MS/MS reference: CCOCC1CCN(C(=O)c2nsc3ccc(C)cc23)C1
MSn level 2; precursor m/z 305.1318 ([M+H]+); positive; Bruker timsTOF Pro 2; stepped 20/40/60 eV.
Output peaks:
77.039 8 C6H5+
104.050 27
121.011 16
122.009 3
132.999 3 C7H3NS+
148.022 100 C8H6NS+
150.021 6
176.017 95 C9H6NOS+
178.014 6
205.043 8 C10H9N2OS+
259.090 11 C14H15N2OS+
305.132 80 C16H21N2O2S+
